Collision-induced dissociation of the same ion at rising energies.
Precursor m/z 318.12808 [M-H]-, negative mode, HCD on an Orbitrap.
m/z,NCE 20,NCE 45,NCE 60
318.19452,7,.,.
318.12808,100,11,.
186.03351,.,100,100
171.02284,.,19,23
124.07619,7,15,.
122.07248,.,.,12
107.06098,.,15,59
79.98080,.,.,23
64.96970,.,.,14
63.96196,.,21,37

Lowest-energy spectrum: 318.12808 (C16H20N3O2S-) on top. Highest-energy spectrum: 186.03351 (C6H8N3O2S-) on top.
Fragments: 186.03351 C6H8N3O2S-, 171.02284 C6H7N2O2S-, 107.06098 C6H7N2-, 79.98080 H2NO2S-, 64.96970 HO2S-, 63.96196 O2S-
Formula: C16H21N3O2S
Smiles: Cc1cc(S(=O)(=O)NC(C)CCc2ccccc2)cnc1N
